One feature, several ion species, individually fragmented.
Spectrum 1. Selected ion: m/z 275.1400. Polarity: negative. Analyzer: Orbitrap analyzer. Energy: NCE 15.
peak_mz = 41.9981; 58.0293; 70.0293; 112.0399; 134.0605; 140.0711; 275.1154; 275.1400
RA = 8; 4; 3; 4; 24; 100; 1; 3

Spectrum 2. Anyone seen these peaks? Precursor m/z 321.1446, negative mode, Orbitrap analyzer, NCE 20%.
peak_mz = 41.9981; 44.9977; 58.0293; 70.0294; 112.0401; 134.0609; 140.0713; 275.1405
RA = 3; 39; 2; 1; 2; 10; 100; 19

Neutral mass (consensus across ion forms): 276.1473 from 275.1400 as [M-H]-, 276.1464 from 321.1446 as [M+HCOO]-
Which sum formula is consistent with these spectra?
C15H20N2O3
What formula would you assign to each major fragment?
from the [M-H]- precursor, 140.0711 C7H10NO2-; 134.0605 C8H8NO-; 112.0399 C5H6NO2-; 58.0293 C2H4NO-; 41.9981 CNO-
Deduced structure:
O=C(NCCC1(O)CCC1)Nc1cccc2c1CCO2
